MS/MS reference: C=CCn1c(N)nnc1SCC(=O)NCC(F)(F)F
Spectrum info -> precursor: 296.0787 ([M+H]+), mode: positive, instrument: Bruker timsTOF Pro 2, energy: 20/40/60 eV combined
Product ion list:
strong (>30%): 169.0548 [C6H9N4S+] 197.0498 [C7H9N4OS+] 296.0791 [C9H13F3N5OS+]
medium (5-30%): 83.0604 110.0713 [C5H8N3+] 123.0665 [C5H7N4+] 127.0076 [C3H3N4S+] 128.0152 129.0228 [C3H5N4S+] 135.0670 141.0233 [C4H5N4S+] 155.0388 [C5H7N4S+] 199.0464
weak (<5%): 70.0398 84.9853 85.0507 [C2H5N4+] 87.0014 97.0509 [C3H5N4+] 113.0173 171.0510
CCS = 160.4
